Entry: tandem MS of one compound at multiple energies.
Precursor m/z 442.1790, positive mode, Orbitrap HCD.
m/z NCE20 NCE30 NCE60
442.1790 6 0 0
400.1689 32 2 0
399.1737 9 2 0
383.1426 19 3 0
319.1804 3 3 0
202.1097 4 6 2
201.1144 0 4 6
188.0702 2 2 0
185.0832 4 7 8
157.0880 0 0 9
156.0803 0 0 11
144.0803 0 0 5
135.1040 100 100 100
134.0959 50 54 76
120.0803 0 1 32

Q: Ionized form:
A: [M+H]+
Q: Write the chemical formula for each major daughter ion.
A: 400.1689 C21H26N3O3S+; 383.1426 C21H23N2O3S+; 135.1040 C9H13N+; 134.0959 C9H12N+; 120.0803 C8H10N+
Q: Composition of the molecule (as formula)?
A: C23H27N3O4S
Q: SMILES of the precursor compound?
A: CCc1noc(NC(C)=O)c1-c1ccc(C)c(S(=O)(=O)Nc2c(C)cc(C)cc2C)c1
Q: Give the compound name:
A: N-(3-ETHYL-4-{4-METHYL-3-[(2,4,6-TRIMETHYLPHENYL)SULFAMOYL]PHENYL}-1,2-OXAZOL-5-YL)ACETAMIDE
